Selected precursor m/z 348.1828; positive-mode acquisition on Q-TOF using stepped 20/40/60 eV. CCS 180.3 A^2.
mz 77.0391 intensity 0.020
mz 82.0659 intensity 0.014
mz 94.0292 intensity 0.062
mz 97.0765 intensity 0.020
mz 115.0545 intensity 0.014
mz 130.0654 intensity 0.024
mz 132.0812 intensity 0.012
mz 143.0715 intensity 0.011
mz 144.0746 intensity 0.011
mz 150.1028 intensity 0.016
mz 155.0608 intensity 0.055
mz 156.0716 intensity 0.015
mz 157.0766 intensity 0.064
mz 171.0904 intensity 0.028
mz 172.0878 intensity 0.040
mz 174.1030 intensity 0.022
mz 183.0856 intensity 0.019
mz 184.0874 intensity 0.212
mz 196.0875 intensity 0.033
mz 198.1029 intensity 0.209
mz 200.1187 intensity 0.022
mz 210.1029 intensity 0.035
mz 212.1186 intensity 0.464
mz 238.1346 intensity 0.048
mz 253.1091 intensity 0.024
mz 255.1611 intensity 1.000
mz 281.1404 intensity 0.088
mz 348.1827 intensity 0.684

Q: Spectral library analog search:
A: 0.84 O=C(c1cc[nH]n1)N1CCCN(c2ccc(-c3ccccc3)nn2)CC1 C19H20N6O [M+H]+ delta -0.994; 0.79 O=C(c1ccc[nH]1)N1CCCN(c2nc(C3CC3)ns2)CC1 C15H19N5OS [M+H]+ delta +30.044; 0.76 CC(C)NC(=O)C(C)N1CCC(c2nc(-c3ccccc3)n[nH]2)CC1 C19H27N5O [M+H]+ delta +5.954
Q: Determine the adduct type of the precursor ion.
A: [M+H]+
Q: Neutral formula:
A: C20H21N5O
Q: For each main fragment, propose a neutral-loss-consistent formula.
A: 255.1611 C15H19N4+, 212.1186 C13H14N3+, 184.0874 C11H10N3+
Q: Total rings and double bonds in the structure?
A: 13
Q: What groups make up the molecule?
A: amide, benzene ring
Q: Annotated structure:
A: O=C(c1ccc[nH]1)N1CCCN(c2ccc(-c3ccccc3)nn2)CC1
